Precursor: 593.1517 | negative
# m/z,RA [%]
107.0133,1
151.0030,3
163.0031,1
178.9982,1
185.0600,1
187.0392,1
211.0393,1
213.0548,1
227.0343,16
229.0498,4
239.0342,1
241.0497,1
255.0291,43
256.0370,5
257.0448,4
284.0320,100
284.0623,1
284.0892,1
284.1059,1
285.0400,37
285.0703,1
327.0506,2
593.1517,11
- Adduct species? [M-H]-
- MolecularFormula: C27H30O15
- Major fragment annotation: 285.0400 C15H9O6-, 284.0320 C15H8O6-, 257.0448 C14H9O5-, 256.0370 C14H8O5-, 255.0291 C14H7O5-
- Diagnostic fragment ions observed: 151.0030 = flavonoid A-ring RDA ion (1,3A-)
- State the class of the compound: Phenylpropanoids and polyketides > Flavonoids > Flavonoid glycosides
- Structural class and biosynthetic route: Shikimates and Phenylpropanoids; Flavonoids; Flavonols
- SMILES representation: CC1OC(OCC2OC(Oc3c(-c4ccc(O)cc4)oc4cc(O)cc(O)c4c3=O)C(O)C(O)C2O)C(O)C(O)C1O
- Compound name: Kaempferol 3-robinobioside
- Where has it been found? Ginkgo biloba, Camellia sinensis, Prunus avium, Morinda morindoides, among others
- Instrument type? Orbitrap ID-X
- CE: stepped or merged NCE 20/45/60
